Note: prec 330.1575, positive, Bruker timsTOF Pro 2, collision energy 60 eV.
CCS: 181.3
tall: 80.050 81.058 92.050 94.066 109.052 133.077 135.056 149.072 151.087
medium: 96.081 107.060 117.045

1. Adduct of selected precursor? [M+H]+
2. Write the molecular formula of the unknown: C16H19N5O3
3. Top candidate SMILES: C1COc2ncc(C)cc2N1C(=O)c1cn(CC2(C)COC2)nn1
